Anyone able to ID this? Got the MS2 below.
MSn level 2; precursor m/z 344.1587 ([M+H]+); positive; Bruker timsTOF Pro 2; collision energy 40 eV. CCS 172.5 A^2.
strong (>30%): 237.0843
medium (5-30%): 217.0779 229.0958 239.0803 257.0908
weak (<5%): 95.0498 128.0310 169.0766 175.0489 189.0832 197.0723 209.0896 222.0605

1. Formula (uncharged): C16H20F3N3O2
2. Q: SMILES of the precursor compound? c1cnc(N2CC(C)C(C(=O)N3CCOCC3)C2)c(C(F)(F)F)c1
